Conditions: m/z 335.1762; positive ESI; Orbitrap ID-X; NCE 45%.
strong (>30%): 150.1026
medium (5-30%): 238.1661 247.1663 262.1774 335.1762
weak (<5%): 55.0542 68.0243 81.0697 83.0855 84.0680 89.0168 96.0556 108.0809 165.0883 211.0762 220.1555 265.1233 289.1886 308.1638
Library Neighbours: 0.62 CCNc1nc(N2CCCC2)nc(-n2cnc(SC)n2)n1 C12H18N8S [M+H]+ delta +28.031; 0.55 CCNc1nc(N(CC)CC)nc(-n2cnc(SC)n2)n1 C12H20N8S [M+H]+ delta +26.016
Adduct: [M+H]+
Neutral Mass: 334.1688
Formula: C14H22N8S
Class: Triazines / Aminotriazines
Smiles: CSc1ncn(-c2nc(N(C)C)nc(N3CCCCCC3)n2)n1
Name: 4-(AZEPAN-1-YL)-N,N-DIMETHYL-6-[3-(METHYLSULFANYL)-1H-1,2,4-TRIAZOL-1-YL]-1,3,5-TRIAZIN-2-AMINE
